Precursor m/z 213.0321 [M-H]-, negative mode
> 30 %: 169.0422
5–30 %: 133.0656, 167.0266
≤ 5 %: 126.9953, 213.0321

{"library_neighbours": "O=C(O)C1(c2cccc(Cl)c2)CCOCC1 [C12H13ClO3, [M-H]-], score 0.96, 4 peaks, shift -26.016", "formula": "C10H11ClO3", "precursor_ion": "C10H10ClO3-", "smiles": "CCC(O)(C(=O)O)c1cccc(Cl)c1", "name": "2-(3-chlorophenyl)-2-hydroxybutanoic acid", "instrument": "Orbitrap ID-X", "collision_energy": "NCE 20%"}
